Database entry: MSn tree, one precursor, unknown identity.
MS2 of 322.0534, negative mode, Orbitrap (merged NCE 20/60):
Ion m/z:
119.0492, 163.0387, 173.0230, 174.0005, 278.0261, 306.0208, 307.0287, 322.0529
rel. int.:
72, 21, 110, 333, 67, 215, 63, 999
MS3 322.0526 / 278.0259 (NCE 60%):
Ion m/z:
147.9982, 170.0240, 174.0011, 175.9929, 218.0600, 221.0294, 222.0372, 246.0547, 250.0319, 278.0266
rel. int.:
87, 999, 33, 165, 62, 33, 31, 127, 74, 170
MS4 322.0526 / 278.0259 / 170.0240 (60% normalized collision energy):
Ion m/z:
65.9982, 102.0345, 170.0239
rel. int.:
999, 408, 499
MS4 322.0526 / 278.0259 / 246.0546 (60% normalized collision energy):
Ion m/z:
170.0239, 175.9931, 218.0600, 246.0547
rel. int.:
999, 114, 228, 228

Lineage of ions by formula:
C18H12NO3S-, minus C2H4O gives C16H8NO2S-, minus S gives C16H8NO2-
{"adduct": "[M-H]-", "formula": "C18H13NO3S", "class": "Organoheterocyclic compounds > Benzopyrans > 1-benzopyrans", "smiles": "CCc1cc2c(=O)c(-c3nc4ccccc4s3)coc2cc1O"}
